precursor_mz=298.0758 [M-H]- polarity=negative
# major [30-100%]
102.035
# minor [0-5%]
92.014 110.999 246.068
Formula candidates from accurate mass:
C9H13F4N5S (+1.0 ppm), C13H17NO5S (+1.1 ppm), C16H14ClN3O (+1.8 ppm), C10H19Cl2N3O3 (+9.1 ppm); 39 CHNOPSFCl formulas within 10 ppm
Proposed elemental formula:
C16H14ClN3O
Peak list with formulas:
102.035 C7H4N-
Structure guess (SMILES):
Clc1cc(NCc2ccc(C#N)cc2)ccc1C(=O)NC
Instrument:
Bruker timsTOF Pro 2
CE:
60 eV
CCS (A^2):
173.1
